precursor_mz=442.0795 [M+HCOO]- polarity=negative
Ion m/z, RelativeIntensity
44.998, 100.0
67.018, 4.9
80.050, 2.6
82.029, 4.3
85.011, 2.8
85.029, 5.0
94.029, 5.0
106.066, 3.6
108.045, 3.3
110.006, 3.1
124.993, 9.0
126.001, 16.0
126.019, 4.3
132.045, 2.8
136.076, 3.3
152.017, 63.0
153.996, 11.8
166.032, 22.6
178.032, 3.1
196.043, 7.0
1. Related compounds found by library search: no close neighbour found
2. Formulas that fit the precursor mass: C10H17Cl2F4N7O (+1.3 ppm), C16H20ClF3NO3P (-2.1 ppm), C10H14ClF2N9O4 (-3.1 ppm), C17H19NO8S (-4.6 ppm); 96 CHNOPSFCl formulas within 5 ppm
3. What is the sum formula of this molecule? C17H19NO8S
4. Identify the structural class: Organic acids and derivatives > Carboxylic acids and derivatives > Amino acids, peptides, and analogues
5. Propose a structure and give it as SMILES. Cc1oc(=O)oc1COC(=O)C1=C(C2CCCO2)SC2C(C(C)O)C(=O)N12
6. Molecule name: Faropenem daloxate
7. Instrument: Orbitrap ID-X
8. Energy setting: 60% (normalized)
